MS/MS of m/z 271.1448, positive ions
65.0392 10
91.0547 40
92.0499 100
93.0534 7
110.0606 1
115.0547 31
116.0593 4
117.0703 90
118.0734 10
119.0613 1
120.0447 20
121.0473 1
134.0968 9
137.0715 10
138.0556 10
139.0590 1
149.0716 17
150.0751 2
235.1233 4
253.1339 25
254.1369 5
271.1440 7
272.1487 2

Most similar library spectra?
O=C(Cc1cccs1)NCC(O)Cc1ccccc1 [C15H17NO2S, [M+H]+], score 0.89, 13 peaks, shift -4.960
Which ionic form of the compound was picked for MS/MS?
[M+H]+
What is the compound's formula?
C16H18N2O2
Elucidated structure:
c1(C(=O)NCC(O)Cc2ccccc2)cccc(C)n1
Can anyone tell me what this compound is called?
N-(2-hydroxy-3-phenylpropyl)-6-methylpyridine-2-carboxamide
Instrument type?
Bruker timsTOF Pro 2
Which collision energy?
20/40/60 eV combined
Collision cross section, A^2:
164.2
